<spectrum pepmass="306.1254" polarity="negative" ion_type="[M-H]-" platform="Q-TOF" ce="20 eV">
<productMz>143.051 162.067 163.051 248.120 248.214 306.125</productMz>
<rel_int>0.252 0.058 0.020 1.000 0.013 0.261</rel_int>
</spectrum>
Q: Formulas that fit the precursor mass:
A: C12H22ClF4NO (+0.2 ppm), C11H22F4NO2P (+0.8 ppm), C18H17N3O2 (+2.0 ppm); 32 CHNOPSFCl formulas within 10 ppm
Q: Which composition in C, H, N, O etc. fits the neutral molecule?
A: C18H17N3O2
Q: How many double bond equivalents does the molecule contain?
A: 12
Q: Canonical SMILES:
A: O=C(COc1ccc2ccccc2c1)Nc1cc(C2CC2)n[nH]1
